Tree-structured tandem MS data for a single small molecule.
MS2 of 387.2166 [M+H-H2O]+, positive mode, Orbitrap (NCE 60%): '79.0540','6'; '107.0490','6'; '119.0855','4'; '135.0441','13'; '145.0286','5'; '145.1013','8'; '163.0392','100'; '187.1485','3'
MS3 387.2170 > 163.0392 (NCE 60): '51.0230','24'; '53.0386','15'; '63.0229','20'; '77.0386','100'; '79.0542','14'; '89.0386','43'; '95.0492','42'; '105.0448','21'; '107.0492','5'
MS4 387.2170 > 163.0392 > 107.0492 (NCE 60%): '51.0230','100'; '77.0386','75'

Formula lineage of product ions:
C23H31O5+ -(C14H24O2)-> C9H7O3+ -(C2O2)-> C7H7O+
{"formula": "C23H32O6", "class": "Fatty acid esters", "smiles": "CC=CC=CC=CC(=O)OC1C=C(CO)C(O)(C(=O)O)C2(C)CCCC(C)(C)C12", "name": "Ustusoic acid A", "reported_from": "Aspergillus ustus"}
